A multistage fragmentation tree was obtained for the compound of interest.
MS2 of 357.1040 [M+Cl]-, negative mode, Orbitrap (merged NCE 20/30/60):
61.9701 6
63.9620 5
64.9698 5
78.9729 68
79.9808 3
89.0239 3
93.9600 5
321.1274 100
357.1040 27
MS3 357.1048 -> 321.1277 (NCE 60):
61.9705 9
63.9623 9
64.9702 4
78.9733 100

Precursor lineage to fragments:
C16H22ClN2O3S- -(ClH)-> C16H21N2O3S-
{"formula": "C16H22N2O3S", "smiles": "C1(NC(=O)c2cccc(CS(N)(=O)=O)c2)CC12CCCCC2"}
